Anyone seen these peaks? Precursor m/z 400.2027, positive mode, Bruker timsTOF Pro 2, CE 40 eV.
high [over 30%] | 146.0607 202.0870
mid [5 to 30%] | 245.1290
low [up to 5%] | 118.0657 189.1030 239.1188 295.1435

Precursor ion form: [M+H]+
Elemental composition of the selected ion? C25H26N3O2+
Label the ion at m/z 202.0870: C12H12NO2+
What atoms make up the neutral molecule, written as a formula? C25H25N3O2
Sum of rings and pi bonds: 15
Structure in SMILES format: CCC(=O)N1CCc2cc(C(=O)N3CCn4cccc4C3c3ccccc3)ccc21
